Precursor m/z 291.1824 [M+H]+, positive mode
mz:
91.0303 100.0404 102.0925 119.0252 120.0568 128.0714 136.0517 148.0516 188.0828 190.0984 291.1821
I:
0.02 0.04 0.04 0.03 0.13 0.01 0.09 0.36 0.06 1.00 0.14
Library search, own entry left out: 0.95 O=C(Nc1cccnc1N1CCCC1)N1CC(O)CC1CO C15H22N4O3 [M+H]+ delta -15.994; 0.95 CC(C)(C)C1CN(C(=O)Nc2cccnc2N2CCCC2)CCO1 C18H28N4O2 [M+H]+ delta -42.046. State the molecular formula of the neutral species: C15H22N4O2. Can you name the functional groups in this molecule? methoxy; urea; pyridine; pyrrolidine. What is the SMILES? COC1CCN(C(=O)Nc2cccnc2N2CCCC2)C1. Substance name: (3S)-3-methoxy-N-[2-(pyrrolidin-1-yl)pyridin-3-yl]pyrrolidine-1-carboxamide. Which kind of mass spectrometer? Bruker timsTOF Pro 2. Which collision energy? 20/40/60 eV combined. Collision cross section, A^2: 169.6.
